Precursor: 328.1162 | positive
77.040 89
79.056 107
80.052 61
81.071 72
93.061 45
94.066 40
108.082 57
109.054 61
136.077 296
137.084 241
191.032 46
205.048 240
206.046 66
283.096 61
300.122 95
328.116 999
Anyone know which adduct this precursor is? [M+H]+. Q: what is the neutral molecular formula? C16H16F3NO3. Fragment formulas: 300.122 C15H17F3NO2+, 205.048 C9H8F3O2+, 81.071 C6H9+. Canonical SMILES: FC(F)(F)COc1ccc(OCc2noc3c2CCCC3)cc1. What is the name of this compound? 3-{[4-(2,2,2-trifluoroethoxy)phenoxy]methyl}-4,5,6,7-tetrahydro-1,2-benzoxazole. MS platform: Bruker timsTOF Pro 2. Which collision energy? stepped 20/40/60 eV. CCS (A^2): 180.0.
